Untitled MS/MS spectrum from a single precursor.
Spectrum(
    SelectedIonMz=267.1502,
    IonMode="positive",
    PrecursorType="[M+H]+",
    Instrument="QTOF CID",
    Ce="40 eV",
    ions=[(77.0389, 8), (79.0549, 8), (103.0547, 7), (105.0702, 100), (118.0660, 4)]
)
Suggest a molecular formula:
C17H18N2O
Which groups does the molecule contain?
amide, aniline nitrogen, benzene ring
Translate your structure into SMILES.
c1cccc(CN2c3ccccc3CC2C(N)=O)c1C
